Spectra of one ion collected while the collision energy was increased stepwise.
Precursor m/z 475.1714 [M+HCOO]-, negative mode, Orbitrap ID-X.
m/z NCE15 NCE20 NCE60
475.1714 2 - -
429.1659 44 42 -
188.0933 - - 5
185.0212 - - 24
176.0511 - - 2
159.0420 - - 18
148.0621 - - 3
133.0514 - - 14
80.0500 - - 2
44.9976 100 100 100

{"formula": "C21H21F3N6O", "smiles": "Cc1nnc2ccc(N3CC4CN(C(=O)Cc5cccc(C(F)(F)F)c5)CC4C3)nn12"}
